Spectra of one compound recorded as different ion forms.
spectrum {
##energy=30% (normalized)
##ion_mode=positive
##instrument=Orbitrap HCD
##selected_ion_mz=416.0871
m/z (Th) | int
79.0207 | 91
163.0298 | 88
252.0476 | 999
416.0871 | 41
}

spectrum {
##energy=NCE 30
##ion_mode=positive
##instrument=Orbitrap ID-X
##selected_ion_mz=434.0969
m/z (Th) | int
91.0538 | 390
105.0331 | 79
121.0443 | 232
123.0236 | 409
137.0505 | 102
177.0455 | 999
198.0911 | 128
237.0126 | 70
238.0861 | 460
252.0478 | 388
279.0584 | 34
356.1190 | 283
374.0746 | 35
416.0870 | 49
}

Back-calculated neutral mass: 433.0904 from 416.0871 as [M+H-H2O]+, 433.0896 from 434.0969 as [M+H]+.
1. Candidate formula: C23H16FN3O3S
2. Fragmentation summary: from the [M+H]+ precursor, 252.0478 C15H10NOS+; 238.0861 C15H12NO2+; 198.0911 C13H12NO+; 137.0505 C7H6FN2+; 105.0331 C7H5O+
3. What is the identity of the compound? N-(2-benzoylphenyl)-2-[[5-(3-fluorophenyl)-1,3,4-oxadiazol-2-yl]sulfanyl]acetamide
4. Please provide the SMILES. O=C(CSc1nnc(-c2cccc(F)c2)o1)Nc1ccccc1C(=O)c1ccccc1
